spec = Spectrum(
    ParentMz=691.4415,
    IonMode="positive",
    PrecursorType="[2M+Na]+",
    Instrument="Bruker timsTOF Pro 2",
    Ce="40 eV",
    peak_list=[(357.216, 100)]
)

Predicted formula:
C19H30N2O3
